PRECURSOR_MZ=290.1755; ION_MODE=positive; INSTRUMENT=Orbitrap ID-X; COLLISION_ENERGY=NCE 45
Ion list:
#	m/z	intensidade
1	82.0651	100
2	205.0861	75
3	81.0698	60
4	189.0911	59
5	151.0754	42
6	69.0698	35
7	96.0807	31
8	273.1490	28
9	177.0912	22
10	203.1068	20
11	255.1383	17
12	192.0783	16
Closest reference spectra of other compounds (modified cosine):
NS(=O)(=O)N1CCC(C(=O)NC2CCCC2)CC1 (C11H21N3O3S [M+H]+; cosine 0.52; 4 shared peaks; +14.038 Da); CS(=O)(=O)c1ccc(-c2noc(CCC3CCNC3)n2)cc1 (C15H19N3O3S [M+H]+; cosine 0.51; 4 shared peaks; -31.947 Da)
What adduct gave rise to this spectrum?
[M+H]+
Give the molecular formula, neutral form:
C17H23NO3
Can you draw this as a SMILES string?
COc1cc2c(cc1OC)CC(CC1CCNCC1)C2=O
